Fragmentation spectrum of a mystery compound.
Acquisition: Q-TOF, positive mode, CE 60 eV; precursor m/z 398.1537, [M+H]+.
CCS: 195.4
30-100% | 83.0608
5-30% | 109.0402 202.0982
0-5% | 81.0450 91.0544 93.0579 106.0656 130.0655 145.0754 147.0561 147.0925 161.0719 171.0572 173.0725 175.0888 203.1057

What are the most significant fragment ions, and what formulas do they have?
202.0982 C11H12N3O+; 109.0402 C5H5N2O+; 83.0608 C4H7N2+
Which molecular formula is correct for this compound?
C21H23N3O3S
Structure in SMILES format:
Cc1c(NS(=O)(=O)c2ccc3c(c2)CCCC3)c(=O)n(-c2ccccc2)n1C
